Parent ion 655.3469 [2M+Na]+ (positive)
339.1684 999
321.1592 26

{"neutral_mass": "316.1787", "formula": "C18H24N2O3", "instrument": "Bruker timsTOF Pro 2", "collision_energy": "60 eV", "ccs": "243.3"}
